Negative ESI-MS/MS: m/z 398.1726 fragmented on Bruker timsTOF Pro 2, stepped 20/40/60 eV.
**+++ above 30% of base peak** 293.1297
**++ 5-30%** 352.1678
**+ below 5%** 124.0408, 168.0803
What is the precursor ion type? [M+HCOO]-
Candidate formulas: C20H23N3O3 (+1.3 ppm), C18H28NO4P (-3.4 ppm), C19H28ClNO3 (-3.9 ppm), C14H28ClN3O5 (+7.5 ppm); 46 CHNOPSFCl formulas within 10 ppm
Neutral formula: C20H23N3O3
Proposed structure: Cc1ccc(-c2cncc(C(=O)N3CCCC(O)(CC(N)=O)C3)c2)cc1
Compound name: 2-{3-hydroxy-1-[5-(4-methylphenyl)pyridine-3-carbonyl]piperidin-3-yl}acetamide
